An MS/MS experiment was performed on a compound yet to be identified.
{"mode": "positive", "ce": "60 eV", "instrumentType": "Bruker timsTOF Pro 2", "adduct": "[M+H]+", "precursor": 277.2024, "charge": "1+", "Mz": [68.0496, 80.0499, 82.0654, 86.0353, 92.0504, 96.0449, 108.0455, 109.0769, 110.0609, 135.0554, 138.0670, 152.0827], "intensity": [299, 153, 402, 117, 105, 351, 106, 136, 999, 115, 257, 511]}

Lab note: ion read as [M+H]+, so M = 277.2024 - 1.0073 = 276.1951 Da.
Tolerance 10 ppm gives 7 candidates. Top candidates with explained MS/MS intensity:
C15H24N4O +0.4 ppm, 100%
C12H25FN4O2 -3.7 ppm, 23%
C13H29N2O2P -5.6 ppm, 34%
C8H21FN10 +6.0 ppm, 59%
C8H21FN10 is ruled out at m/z 138.0670, a fragment that C15H24N4O explains as C6H8N3O+.
C15H24N4O is favoured by the fragmentation data (+0.4 ppm; RDBE 6).
Fragments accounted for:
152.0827 C7H10N3O+, loss of C8H15N
138.0670 C6H8N3O+, loss of C9H17N
82.0654 C5H8N+, loss of C10H17N3O
80.0499 C5H6N+, loss of C10H19N3O
68.0496 C4H6N+, loss of C11H19N3O
Pieces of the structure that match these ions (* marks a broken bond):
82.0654 *CN1CCC(*)C1
80.0499 *CN1CCC(*)C1
68.0496 *C1CCN(*)C1
The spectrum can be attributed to 2-amino-6-[1-(3-cyclobutylpropyl)pyrrolidin-3-yl]pyrimidin-4-ol, C15H24N4O, Nc1nc(O)cc(C2CCN(CCCC3CCC3)C2)n1.
